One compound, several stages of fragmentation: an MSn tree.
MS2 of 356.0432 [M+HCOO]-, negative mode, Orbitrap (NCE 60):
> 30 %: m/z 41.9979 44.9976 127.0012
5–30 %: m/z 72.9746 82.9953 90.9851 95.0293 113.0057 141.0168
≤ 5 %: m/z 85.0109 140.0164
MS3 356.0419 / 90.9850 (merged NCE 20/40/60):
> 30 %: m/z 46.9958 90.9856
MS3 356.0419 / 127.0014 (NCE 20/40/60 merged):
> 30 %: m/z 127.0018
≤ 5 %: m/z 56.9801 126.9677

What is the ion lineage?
C15H15FNO4S2-, minus C9H11NO4S gives C6H4FS-
Q: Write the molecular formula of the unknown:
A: C14H14FNO2S2
Q: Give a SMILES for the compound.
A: Fc1ccc(SCC(=O)NCC(O)c2ccsc2)cc1
